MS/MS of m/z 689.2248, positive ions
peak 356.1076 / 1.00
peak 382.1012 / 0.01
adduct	[2M+Na]+
neutral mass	333.1176
formula	C18H17F2NO3
instrument	Bruker timsTOF Pro 2
collision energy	20/40/60 eV combined
ccs	272.3
